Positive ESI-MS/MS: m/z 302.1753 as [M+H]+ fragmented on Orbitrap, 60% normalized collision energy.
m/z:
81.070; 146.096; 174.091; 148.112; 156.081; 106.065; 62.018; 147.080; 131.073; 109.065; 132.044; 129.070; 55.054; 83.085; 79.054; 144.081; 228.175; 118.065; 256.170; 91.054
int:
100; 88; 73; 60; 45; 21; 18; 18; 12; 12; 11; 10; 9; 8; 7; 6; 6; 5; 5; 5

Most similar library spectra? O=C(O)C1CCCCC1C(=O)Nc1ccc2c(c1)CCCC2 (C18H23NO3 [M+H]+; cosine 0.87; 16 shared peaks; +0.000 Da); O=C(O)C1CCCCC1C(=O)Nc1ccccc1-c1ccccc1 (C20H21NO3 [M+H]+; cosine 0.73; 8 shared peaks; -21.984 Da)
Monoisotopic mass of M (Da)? 301.1678
Which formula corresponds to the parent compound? C18H23NO3
What's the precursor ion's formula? C18H24NO3+
Product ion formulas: 174.091 C11H12NO+; 156.081 C11H10N+; 148.112 C10H14N+; 146.096 C10H12N+; 131.073 C9H9N+; 109.065 C7H9O+; 106.065 C7H8N+; 81.070 C6H9+
Compound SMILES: O=C(O)C1CCCCC1C(=O)Nc1cccc2c1CCCC2
